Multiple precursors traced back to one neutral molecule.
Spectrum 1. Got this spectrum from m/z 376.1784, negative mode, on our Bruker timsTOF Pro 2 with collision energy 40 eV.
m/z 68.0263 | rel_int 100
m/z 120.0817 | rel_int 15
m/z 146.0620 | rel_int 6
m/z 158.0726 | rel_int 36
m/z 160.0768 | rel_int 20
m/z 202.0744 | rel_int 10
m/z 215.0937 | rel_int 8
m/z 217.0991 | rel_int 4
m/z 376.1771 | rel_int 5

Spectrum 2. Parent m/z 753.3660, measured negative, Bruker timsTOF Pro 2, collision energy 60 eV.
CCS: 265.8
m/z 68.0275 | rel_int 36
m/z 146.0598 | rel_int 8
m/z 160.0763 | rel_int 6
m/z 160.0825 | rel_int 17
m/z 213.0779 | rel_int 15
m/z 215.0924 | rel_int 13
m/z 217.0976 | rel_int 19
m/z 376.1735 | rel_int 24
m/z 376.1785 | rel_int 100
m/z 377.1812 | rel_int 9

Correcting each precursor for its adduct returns 377.1857 from 376.1784 as [M-H]-; 377.1866 from 753.3660 as [2M-H]-.
Composition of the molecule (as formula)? C21H23N5O2. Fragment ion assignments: from the [M-H]- precursor, 215.0937 C11H11N4O-; 160.0768 C10H10NO-; 158.0726 C9H8N3-; 120.0817 C8H10N-; 68.0263 C2H2N3-. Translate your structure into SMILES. Cc1cccc(NC(=O)CN(C)C(=O)c2ccc(Cn3cncn3)cc2)c1C.
